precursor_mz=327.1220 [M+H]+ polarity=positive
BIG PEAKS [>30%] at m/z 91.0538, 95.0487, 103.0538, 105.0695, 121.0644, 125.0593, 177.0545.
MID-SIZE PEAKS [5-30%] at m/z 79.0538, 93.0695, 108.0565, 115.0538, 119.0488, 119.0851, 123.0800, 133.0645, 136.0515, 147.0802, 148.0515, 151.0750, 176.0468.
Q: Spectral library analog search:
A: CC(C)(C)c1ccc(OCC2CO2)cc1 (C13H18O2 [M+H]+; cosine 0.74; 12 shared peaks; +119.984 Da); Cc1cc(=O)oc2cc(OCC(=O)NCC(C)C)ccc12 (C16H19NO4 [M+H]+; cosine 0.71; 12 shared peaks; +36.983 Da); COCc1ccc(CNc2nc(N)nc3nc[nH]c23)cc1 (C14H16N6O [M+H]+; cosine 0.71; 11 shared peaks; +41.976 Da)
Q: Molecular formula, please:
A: C19H18O5
Q: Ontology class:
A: Coumarins and derivatives
Q: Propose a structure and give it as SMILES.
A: COc1cccc(OCCOc2ccc3c(C)cc(=O)oc3c2)c1
Q: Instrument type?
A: Orbitrap ID-X
Q: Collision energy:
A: NCE 60
